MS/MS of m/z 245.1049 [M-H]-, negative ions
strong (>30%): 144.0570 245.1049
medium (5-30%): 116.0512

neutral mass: 246.1117
formula: C12H14N4O2
smiles: c1(-c2ccncc2)cc(C(=O)NCCCO)n[nH]1
instrument: Bruker timsTOF Pro 2
collision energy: 20/40/60 eV combined
ccs: 158.5
